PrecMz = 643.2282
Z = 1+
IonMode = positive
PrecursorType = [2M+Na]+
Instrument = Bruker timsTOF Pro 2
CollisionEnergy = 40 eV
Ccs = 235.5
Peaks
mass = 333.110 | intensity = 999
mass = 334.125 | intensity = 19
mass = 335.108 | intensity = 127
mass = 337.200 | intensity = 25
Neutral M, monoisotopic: 310.1197. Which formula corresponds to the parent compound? C14H19ClN4O2.
